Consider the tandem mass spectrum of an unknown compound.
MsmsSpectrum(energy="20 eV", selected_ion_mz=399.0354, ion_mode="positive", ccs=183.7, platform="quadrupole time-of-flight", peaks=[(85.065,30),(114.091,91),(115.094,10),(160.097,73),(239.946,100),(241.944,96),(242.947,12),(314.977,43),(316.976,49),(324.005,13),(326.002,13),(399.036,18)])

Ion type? [M+H]+. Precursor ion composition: C16H17BrFN2O4+. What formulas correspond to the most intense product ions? 314.977 C11H9BrFN2O3+; 239.946 C9H4BrFNO+; 160.097 C7H14NO3+; 114.091 C6H12NO+; 85.065 C5H9O+. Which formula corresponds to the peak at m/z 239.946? C9H4BrFNO+. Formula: C16H16BrFN2O4. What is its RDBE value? 9. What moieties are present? carboxylic acid, amide, benzene ring, indole, aryl fluoride, aryl bromide. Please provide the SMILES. O=C(O)CN(C(=O)c1cc2c(F)cc(Br)cc2[nH]1)C1CCOCC1.
